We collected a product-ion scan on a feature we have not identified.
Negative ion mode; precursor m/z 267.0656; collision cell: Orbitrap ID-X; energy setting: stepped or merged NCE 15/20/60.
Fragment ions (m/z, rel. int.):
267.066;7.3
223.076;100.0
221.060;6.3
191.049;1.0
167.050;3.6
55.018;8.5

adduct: [M-H]-
neutral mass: 268.0736
precursor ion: C16H11O4-
formula: C16H12O4
class: Benzofurans / Dibenzofurans
groups: carboxylic acid, ketone, benzene ring, furan
smiles: O=C(O)CCC(=O)c1ccc2oc3ccccc3c2c1
name: Furobufen
